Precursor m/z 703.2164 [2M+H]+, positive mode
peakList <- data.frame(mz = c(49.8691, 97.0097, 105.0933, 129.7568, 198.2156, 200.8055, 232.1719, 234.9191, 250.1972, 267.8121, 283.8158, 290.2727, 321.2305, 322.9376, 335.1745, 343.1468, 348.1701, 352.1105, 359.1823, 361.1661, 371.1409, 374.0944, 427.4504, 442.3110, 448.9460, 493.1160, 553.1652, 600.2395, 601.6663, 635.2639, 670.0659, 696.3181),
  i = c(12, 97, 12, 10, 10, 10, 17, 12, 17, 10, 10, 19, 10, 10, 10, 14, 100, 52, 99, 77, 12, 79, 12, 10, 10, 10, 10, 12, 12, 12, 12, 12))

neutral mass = 351.1041
formula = C19H17N3O2S
groups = amide; benzene ring; thiophene
smiles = O=C(c1ccc(=O)[nH]n1)N(Cc1cccs1)C1Cc2ccccc2C1
instrument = Bruker timsTOF Pro 2
collision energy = 40 eV
ccs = 272.4
